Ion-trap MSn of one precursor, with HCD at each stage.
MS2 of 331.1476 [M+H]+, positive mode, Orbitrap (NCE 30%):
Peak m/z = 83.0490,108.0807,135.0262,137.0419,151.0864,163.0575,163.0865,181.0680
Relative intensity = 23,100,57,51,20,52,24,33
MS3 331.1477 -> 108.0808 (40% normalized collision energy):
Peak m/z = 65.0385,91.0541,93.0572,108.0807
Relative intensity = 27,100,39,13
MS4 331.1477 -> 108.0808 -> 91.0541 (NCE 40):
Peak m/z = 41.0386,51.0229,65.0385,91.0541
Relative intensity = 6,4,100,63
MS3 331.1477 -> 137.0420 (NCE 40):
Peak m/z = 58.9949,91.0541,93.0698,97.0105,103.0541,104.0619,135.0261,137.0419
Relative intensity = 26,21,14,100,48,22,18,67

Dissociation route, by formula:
C18H23N2O2S+ -(C11H13NO2S)-> C7H10N+ -(H3N)-> C7H7+
C18H23N2O2S+ -(C10H14N2O2)-> C8H9S+
- So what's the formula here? C18H22N2O2S
- SMILES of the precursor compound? Cc1ccccc1NC(=O)NCC1(c2cccs2)CCOCC1
